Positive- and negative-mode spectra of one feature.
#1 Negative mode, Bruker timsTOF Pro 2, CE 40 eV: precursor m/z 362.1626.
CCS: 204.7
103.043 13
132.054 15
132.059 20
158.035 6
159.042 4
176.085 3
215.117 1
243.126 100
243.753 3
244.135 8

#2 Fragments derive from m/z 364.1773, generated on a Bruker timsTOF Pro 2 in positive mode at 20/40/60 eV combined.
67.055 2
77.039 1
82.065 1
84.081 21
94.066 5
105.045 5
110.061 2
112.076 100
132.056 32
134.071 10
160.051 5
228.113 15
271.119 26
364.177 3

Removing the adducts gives 363.1699 from 362.1626 as [M-H]-; 363.1700 from 364.1773 as [M+H]+.
Molecular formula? C20H21N5O2
Annotate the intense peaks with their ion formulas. from the [M-H]- precursor, 243.126 C13H15N4O-; 158.035 C8H4N3O-; 103.043 C7H5N-
Resolved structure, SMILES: O=C(Nc1ccc2[nH]ncc2c1)C1CCN(C(=O)Nc2ccccc2)CC1
Title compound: N4-(1H-indazol-5-yl)-N1-phenylpiperidine-1,4-dicarboxamide
